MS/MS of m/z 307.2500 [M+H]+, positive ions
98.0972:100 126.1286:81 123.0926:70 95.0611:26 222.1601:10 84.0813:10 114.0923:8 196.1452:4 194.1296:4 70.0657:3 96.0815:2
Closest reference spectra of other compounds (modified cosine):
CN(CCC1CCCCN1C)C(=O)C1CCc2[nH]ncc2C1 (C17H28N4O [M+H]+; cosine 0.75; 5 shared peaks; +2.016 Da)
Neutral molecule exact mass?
306.2420
Formulas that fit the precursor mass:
C17H30N4O (+2.5 ppm), C16H35ClN2O (-3.5 ppm), C10H27FN10 (+7.5 ppm), C14H34N4OS (-8.5 ppm); 7 CHNOPSFCl formulas within 10 ppm
Formula:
C17H30N4O
What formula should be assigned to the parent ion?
C17H31N4O+
Neutral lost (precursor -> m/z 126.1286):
C9H15N3O
Structure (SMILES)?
Cn1cc(C2(C)CN(CCCN3CCCCC3)CCO2)cn1
Annotated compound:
2-methyl-2-(1-methyl-1H-pyrazol-4-yl)-4-[3-(piperidin-1-yl)propyl]morpholine
Instrument:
Bruker timsTOF Pro 2
Collision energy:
40 eV
CCS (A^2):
167.6
